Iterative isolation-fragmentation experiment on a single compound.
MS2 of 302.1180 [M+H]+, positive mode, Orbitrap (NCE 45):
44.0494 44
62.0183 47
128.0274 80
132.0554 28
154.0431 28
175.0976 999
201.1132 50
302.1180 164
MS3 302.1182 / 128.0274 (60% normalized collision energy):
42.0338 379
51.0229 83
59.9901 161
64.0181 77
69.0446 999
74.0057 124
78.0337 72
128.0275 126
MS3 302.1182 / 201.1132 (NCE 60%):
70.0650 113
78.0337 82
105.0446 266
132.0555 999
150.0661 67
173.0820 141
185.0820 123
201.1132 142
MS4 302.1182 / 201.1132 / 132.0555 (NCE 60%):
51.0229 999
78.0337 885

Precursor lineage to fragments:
C13H16N7S+, minus C9H10N4 gives C4H6N3S+
C13H16N7S+, minus C2H3N3S gives C11H13N4+, minus C4H7N gives C7H6N3+
1. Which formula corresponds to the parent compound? C13H15N7S
2. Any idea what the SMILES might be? Cn1ccc2c(N3CCN(c4cnsn4)CC3)ncnc21
